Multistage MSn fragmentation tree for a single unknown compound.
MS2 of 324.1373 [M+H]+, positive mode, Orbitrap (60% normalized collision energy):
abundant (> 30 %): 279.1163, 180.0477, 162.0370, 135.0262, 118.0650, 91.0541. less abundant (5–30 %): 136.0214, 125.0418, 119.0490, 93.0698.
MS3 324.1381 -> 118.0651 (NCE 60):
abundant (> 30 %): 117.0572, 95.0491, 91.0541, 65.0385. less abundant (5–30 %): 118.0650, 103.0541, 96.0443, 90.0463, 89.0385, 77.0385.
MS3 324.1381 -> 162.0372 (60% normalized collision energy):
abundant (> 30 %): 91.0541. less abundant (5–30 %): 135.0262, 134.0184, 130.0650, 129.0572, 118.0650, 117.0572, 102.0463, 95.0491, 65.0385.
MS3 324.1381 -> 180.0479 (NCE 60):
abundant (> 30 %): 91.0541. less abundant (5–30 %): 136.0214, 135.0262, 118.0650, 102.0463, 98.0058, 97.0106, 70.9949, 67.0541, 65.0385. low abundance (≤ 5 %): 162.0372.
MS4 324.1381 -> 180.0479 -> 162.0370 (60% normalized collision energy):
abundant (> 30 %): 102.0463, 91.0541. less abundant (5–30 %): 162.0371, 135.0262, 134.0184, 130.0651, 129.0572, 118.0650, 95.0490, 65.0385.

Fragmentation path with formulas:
C15H22N3O3S+ -(C6H14N2O3)-> C9H8NS+
C15H22N3O3S+ -(C6H12N2O2)-> C9H10NOS+ -(H2O)-> C9H8NS+
1. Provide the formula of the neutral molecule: C15H21N3O3S
2. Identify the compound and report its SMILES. NC(=O)C1(O)CCN(C(=O)c2scnc2C2CCCC2)CC1
